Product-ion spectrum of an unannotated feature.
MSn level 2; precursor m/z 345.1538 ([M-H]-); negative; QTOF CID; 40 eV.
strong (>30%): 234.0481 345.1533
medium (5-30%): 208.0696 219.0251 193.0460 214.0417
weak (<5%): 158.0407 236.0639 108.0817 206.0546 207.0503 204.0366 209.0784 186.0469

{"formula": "C18H20F2N4O", "rdbe": "10", "smiles": "Cn1nc(-c2ccc(F)cc2F)cc1NC(=O)N1CCCC2(CC2)C1", "name": "N-[3-(2,4-difluorophenyl)-1-methyl-1H-pyrazol-5-yl]-5-azaspiro[2.5]octane-5-carboxamide"}
